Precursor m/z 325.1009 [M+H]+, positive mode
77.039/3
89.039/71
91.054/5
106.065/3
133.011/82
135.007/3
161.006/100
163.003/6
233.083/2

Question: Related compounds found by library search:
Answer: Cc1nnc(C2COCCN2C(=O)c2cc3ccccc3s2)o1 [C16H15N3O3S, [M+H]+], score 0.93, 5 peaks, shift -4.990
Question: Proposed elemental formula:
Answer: C18H16N2O2S
Question: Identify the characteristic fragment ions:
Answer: 77.039 = phenyl
Question: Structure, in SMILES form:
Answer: c1(C(=O)Nc2cc(C(=O)NC)ccc2C)csc2ccccc12
Question: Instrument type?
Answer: Bruker timsTOF Pro 2
Question: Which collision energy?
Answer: 60 eV
Question: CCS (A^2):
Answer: 183.6
